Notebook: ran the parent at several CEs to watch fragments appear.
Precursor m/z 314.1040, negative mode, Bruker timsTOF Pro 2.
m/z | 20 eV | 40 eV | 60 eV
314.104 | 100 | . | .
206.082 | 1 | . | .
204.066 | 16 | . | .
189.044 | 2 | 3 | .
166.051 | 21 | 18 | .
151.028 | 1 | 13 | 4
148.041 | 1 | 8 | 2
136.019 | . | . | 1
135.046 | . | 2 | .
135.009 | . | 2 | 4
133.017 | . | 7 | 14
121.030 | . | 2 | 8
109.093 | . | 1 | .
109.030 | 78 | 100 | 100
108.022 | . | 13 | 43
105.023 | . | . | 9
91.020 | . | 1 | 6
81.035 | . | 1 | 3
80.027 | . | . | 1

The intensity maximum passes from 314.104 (C17H16NO5-) at low energy to 109.030 (C6H5O2-) at high energy.
- Adduct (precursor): [M-H]-
- Chemical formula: C17H17NO5
- Annotated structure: COc1ccc(C(=O)NCC2COc3ccccc3O2)c(O)c1
